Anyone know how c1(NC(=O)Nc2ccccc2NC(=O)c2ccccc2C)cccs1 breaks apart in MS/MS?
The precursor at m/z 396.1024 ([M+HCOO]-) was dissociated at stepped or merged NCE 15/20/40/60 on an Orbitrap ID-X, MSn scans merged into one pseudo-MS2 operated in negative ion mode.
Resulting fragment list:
large [above 30% of base peak]: 133.040; 207.092; 225.102; 251.081
medium [5-30%]: 41.998; 91.055; 132.032; 233.071; 350.095
small [below 5%]: 205.076
